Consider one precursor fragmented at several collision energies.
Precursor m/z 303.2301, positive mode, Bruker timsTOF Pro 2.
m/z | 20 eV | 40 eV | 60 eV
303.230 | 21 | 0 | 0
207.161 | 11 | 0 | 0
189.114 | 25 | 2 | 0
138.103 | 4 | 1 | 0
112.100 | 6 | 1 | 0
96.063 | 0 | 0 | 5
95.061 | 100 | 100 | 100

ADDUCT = [M+H]+
FRAGMENTS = 207.161 C11H19N4+; 189.114 C10H13N4+; 95.061 C5H7N2+
FORMULA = C16H26N6
SMILES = CC1CN(Cc2ccnn2C)CC(C)N1Cc1ccnn1C
NAME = (2R,6S)-2,6-dimethyl-1,4-bis[(1-methyl-1H-pyrazol-5-yl)methyl]piperazine
